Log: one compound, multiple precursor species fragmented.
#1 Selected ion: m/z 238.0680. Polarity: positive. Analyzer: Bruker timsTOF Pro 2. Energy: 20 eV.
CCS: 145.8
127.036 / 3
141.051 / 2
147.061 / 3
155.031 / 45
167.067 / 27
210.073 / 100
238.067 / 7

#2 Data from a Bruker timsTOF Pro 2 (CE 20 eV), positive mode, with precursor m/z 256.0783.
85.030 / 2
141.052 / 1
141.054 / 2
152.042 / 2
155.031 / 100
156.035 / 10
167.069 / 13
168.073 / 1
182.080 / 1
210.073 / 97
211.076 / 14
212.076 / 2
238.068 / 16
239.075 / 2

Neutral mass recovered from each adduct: 255.0713 from 238.0680 as [M+H-H2O]+; 255.0710 from 256.0783 as [M+H]+.
1. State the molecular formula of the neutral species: C12H11F2NO3
2. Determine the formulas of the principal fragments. from the [M+H-H2O]+ precursor, 210.073 C11H10F2NO+; 155.031 C8H5F2O+; 127.036 C7H5F2+
3. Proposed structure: Cc1cc(F)c(C(=O)NC2(C(=O)O)CC2)cc1F
